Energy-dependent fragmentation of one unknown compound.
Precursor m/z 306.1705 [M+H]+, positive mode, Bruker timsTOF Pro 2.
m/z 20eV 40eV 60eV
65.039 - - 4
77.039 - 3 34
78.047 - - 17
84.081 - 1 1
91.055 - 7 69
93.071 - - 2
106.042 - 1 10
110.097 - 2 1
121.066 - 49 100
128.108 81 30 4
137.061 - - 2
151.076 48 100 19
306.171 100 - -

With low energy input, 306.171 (C17H24NO4+) is the prominent product ion; with high energy input, 121.066 (C8H9O+) is.
Q: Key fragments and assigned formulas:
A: 151.076 C9H11O2+; 128.108 C7H14NO+; 121.066 C8H9O+; 106.042 C7H6O+; 91.055 C7H7+; 78.047 C6H6+; 77.039 C6H5+
Q: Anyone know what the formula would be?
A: C17H23NO4
Q: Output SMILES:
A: COc1ccc(CC(=O)N2CCOC3CCCC32)c(OC)c1
